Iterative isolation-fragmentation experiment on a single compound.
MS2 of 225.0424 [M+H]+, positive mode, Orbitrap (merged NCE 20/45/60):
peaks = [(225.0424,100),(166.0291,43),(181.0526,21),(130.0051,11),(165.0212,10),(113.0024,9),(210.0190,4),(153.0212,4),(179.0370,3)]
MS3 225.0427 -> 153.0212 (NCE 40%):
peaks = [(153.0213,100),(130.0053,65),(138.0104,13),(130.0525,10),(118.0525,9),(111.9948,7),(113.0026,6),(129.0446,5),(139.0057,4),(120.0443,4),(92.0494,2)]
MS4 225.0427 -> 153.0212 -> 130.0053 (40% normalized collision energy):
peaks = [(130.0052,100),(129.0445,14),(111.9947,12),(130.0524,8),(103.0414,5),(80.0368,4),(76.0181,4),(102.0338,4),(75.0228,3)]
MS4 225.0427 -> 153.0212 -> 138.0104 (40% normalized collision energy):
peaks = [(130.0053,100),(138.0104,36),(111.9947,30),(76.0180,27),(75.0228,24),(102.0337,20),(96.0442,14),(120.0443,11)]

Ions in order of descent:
C10H10ClN2O2+ -(C3H4O2)-> C7H6ClN2+ -(HN)-> C7H5ClN+
From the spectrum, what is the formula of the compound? C10H9ClN2O2
Assigned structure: CCc1nc2ccc(Cl)cn2c1C(=O)O
